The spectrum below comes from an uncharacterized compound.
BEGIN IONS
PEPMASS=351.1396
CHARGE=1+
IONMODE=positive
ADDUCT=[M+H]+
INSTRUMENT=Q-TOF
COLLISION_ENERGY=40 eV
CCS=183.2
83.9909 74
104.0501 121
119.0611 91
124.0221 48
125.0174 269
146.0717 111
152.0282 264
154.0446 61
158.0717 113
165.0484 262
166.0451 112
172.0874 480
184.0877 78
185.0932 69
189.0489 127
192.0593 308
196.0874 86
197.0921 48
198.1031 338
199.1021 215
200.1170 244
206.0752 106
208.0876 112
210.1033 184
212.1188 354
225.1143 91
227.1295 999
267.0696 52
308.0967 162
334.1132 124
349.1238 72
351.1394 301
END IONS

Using [M+H]+, the arithmetic 351.1396 - 1.0073 gives 350.1323 Da for M.
Within 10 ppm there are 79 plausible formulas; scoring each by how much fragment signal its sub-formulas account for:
C15H19FN6OS -0.5 ppm, 90%
C17H23ClN4S -2.5 ppm, 84%
C18H18N6S +2.7 ppm, 91%
C16H20FN4O2P +4.4 ppm, 84%
C18H18N6S explains the most fragment signal, so it is taken as the formula (+2.7 ppm, 13 rings plus double bonds).
Annotated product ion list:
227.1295 C13H15N4+, loss of C5H4N2S
212.1188 C13H14N3+, loss of C5H5N3S
198.1031 C12H12N3+, loss of C6H7N3S
192.0593 C9H10N3S+, loss of C9H9N3
172.0874 C10H10N3+, loss of C8H9N3S
152.0282 C6H6N3S+, loss of C12H13N3
125.0174 C5H5N2S+, loss of C13H14N4
Candidate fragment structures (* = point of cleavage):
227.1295 *N1CCCC(c2n[nH]c(-c3ccccc3)n2)C1
212.1188 *CCCC(C*)c1n[nH]c(-c2ccccc2)n1
125.0174 *c1snc(C)c1C#N
We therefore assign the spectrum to Cc1nsc(N2CCCC(c3n[nH]c(-c4ccccc4)n3)C2)c1C#N, a compound of formula C18H18N6S.
